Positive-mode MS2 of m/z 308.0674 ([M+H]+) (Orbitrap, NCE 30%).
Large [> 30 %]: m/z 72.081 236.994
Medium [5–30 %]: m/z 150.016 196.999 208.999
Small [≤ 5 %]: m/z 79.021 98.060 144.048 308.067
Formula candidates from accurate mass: C11H12F3N3O2S (-0.4 ppm), C19H8F3N (-2.5 ppm), C16H9N3O4 (+2.7 ppm), C8H13F4N3O3S (-4.1 ppm); 29 CHNOPSFCl formulas within 5 ppm. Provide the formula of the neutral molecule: C11H12F3N3O2S. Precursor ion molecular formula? C11H13F3N3O2S+. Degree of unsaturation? 6. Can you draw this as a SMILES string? O=C(CSc1nc(=O)cc(C(F)(F)F)[nH]1)N1CCCC1.
